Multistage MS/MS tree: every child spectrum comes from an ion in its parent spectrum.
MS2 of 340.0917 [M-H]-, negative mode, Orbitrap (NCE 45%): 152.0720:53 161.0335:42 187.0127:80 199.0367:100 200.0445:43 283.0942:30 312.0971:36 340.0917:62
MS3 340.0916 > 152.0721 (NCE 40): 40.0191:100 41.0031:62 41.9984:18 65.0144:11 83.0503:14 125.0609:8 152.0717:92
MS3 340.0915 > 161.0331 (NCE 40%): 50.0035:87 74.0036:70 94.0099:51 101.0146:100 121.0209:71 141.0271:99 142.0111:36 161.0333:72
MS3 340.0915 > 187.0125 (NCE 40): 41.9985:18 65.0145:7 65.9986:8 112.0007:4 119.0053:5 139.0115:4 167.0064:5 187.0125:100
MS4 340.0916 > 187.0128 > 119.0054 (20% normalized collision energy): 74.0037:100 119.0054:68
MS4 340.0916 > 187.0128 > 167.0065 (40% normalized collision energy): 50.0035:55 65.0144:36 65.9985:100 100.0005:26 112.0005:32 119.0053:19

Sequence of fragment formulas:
C15H13F3N3O3- -(C7H3F3N2O)-> C8H10NO2-
C15H13F3N3O3- -(C9H9NO3)-> C6H4F3N2-
C15H13F3N3O3- -(C8H11NO2)-> C7H2F3N2O- -(FH)-> C7HF2N2O-
{"formula": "C15H14F3N3O3", "smiles": "O=C(Nc1ccc(C(F)(F)F)nc1)c1coc(C2CCOCC2)n1"}
